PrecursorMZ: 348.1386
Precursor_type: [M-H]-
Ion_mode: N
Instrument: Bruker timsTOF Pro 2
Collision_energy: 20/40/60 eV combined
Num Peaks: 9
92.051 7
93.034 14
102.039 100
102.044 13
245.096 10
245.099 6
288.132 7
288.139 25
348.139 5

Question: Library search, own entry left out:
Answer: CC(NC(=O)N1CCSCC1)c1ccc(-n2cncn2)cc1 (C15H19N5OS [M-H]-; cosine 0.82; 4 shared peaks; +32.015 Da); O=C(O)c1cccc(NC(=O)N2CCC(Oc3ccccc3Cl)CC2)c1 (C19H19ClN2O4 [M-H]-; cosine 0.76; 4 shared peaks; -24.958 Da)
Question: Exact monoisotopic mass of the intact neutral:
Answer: 349.1460
Question: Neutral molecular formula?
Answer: C17H23N3O3S
Question: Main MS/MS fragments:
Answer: 102.039 C4H8NS-, 93.034 C6H5O-, 92.051 C6H6N-
Question: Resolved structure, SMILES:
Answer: O=C(COc1ccccc1)N1CCC(NC(=O)N2CCSCC2)C1
